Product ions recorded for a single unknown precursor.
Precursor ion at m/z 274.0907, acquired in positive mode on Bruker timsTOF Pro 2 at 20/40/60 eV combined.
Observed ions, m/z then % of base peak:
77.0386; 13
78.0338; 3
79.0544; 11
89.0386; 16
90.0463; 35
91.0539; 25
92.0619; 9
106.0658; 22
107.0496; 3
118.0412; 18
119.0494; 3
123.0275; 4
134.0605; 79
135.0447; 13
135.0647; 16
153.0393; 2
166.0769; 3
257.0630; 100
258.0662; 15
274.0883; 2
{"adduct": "[M+H]+", "neutral_mass": "273.0823", "precursor_ion": "C15H16NO2S+", "fragments": "257.0630 C15H13O2S+; 134.0605 C8H8NO+; 118.0412 C8H6O+; 106.0658 C7H8N+; 91.0539 C7H7+; 90.0463 C7H6+; 89.0386 C7H5+; 77.0386 C6H5+", "diagnostic_ions": "91.0539 = benzyl/tropylium; 77.0386 = phenyl", "formula": "C15H15NO2S", "rdbe": "9", "smiles": "COc1cccc(SCc2cccc(C(N)=O)c2)c1"}
